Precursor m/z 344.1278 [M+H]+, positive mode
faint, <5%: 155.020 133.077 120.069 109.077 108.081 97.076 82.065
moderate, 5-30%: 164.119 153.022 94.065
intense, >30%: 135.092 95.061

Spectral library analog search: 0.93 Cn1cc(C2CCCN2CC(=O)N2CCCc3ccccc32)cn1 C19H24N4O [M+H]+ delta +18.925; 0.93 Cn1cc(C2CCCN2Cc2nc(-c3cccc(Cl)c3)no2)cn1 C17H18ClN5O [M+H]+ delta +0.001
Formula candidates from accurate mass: C14H27ClFNOS2 (-0.4 ppm), C13H19FN5O3P (-1.3 ppm), C17H18ClN5O (+1.6 ppm), C14H19ClFN5O2 (-1.8 ppm), C19H18FNO4 (-4.3 ppm); 69 CHNOPSFCl formulas within 10 ppm
What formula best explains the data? C17H18ClN5O
Molecular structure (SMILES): C1CC(c2cnn(C)c2)N(Cc2nc(-c3ccccc3Cl)no2)C1
MS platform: Bruker timsTOF Pro 2
CE: 40 eV
Collision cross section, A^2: 180.5
